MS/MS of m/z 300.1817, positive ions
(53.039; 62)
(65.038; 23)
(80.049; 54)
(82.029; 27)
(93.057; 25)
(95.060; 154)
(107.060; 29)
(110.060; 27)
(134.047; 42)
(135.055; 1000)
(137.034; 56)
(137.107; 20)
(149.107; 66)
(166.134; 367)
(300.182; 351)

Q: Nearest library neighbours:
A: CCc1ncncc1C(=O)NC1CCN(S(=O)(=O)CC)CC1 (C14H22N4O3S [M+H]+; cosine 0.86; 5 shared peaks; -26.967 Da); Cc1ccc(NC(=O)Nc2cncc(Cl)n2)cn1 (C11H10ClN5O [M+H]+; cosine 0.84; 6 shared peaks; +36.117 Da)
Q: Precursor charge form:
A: [M+H]+
Q: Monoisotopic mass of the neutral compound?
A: 299.1746
Q: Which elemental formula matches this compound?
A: C16H21N5O
Q: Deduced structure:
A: Cc1cc(NC(=O)N2CCC(Cc3cnn(C)c3)C2)ccn1
Q: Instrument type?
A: Orbitrap ID-X, MSn scans merged into one pseudo-MS2
Q: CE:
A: stepped or merged NCE 15/20/30/40/60
